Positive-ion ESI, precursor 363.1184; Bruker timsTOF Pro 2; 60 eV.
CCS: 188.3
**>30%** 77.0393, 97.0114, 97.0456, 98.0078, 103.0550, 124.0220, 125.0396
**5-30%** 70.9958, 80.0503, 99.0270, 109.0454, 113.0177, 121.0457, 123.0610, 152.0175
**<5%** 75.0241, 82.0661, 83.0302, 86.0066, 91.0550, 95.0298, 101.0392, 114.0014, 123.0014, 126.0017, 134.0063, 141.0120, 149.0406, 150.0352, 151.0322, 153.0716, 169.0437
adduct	[M+H]+
formula	C18H19FN2O3S
smiles	C(C)OC(=O)CC(NC(=O)c1scnc1C1CC1)c1ccc(F)cc1
